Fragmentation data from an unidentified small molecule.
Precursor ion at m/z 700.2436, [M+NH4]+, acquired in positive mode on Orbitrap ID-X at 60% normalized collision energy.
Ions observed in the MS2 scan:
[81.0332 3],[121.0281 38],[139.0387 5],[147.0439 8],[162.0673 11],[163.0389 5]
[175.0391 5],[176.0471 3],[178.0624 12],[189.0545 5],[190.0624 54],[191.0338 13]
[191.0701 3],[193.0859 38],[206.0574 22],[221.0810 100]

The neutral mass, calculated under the [M+NH4]+ assumption, is 700.2436 - 18.0338 = 682.2098 Da.
Considering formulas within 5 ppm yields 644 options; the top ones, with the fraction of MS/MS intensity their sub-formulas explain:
C41H34ClF3O4 0.0 ppm, 100%
C30H33F3N4O11 0.0 ppm, 100%
C31H38O17 -1.6 ppm, 100%
Tied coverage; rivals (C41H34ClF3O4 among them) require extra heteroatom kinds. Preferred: C31H38O17, -1.6 ppm, RDBE 13.
Sub-formulas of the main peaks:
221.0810 C12H13O4+, loss of C19H29NO13
206.0574 C11H10O4+, loss of C20H32NO13
193.0859 C11H13O3+, loss of C20H29NO14
191.0338 C10H7O4+, loss of C21H35NO13
190.0624 C11H10O3+, loss of C20H32NO14
178.0624 C10H10O3+, loss of C21H32NO14
121.0281 C7H5O2+, loss of C24H37NO15
Substructure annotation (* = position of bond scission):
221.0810 *C(=O)C=Cc1cc(OC)c(OC)c(OC)c1
193.0859 *C=Cc1cc(OC)c(OC)c(OC)c1
191.0338 *C(O)C(*)COC(=O)c1ccc(O)cc1
121.0281 *C(=O)c1ccc(O)cc1
What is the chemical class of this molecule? Phenylpropanoids and polyketides > Cinnamic acids and derivatives > Hydroxycinnamic acids and derivatives
Which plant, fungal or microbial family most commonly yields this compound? Polygalaceae
Top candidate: Tenuifoliside A, C31H38O17, SMILES COc1cc(C=CC(=O)OC2C(O)C(CO)OC2(CO)OC2OC(COC(=O)c3ccc(O)cc3)C(O)C(O)C2O)cc(OC)c1OC
Why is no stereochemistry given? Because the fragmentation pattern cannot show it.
